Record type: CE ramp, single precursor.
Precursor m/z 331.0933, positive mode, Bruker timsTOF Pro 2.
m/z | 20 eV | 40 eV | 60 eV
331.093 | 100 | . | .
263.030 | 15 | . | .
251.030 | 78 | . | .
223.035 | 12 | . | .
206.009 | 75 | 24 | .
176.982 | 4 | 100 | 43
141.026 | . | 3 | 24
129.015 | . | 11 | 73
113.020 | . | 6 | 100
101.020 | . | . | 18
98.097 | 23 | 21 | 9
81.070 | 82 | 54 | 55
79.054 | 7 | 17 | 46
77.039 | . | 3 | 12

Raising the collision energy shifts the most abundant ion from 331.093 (C14H17F2N2O3S+) to 113.020 (C6H3F2+).
1. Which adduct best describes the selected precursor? [M+H-H2O]+
2. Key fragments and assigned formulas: 263.030 C9H9F2N2O3S+, 251.030 C8H9F2N2O3S+, 223.035 C7H9F2N2O2S+, 206.009 C7H6F2NO2S+, 176.982 C6H3F2O2S+, 113.020 C6H3F2+, 98.097 C6H12N+, 81.070 C6H9+
3. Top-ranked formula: C14H18F2N2O4S
4. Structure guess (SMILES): O=C(CNS(=O)(=O)c1c(F)cccc1F)NCC1(O)CCCC1
